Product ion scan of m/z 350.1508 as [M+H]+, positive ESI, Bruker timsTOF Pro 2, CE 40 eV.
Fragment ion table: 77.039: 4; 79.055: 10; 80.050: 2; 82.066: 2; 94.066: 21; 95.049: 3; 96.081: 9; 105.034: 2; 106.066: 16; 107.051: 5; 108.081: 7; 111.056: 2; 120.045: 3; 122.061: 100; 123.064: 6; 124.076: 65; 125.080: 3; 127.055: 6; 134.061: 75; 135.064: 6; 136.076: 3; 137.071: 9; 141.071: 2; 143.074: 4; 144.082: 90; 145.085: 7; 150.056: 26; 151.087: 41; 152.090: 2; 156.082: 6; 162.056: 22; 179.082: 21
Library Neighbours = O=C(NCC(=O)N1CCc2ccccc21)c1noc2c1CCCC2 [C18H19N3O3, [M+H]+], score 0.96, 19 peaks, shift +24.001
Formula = C20H19N3O3
Groups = amide, benzene ring
Smiles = O=C(CNC(=O)c1noc2c1CCCC2)Nc1cccc2ccccc12
Name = N-(naphthalen-1-yl)-2-[(4,5,6,7-tetrahydro-1,2-benzoxazol-3-yl)formamido]acetamide
